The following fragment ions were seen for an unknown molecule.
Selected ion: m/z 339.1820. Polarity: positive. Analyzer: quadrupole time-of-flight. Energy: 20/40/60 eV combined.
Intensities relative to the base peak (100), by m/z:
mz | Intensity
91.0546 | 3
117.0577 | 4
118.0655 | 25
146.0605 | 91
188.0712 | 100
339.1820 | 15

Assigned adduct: [M+H]+. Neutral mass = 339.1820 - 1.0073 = 338.1747 Da.
Tolerance 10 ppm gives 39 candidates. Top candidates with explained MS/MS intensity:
C12H22N10S -0.7 ppm, 100%
C19H22N4O2 +1.3 ppm, 100%
C14H23ClN8 +3.9 ppm, 100%
Although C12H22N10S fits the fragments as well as C19H22N4O2 does, the formula is C19H22N4O2 (+1.3 ppm, RDBE 11).
What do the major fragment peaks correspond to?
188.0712 C11H10NO2+, loss of C8H13N3
146.0605 C9H8NO+, loss of C10H15N3O
118.0655 C8H8N+, loss of C11H15N3O2
117.0577 C8H7N+, loss of C11H16N3O2
Possible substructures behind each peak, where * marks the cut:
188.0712 *C(=O)c1ccc2c(c1)CCN2C(C)=O
118.0655 *c1ccc2c(c1)CCN2*
117.0577 *c1ccc2c(c1)CCN2*
ID: O=C(c1ccc2c(c1)CCN2C(C)=O)N1CCCC(n2cccn2)C1  FORMULA: C19H22N4O2
